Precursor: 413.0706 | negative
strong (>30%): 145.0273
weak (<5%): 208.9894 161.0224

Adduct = [M-H]-
Formula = C17H14F4N4O2S
Fragments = 208.9894 C7H4F3O2S-; 145.0273 C7H4F3-
Smiles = Cc1c(NS(=O)(=O)c2cccc(C(F)(F)F)c2)nnn1Cc1ccccc1F
Instrument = Bruker timsTOF Pro 2
Collision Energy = 60 eV
Ccs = 188.8
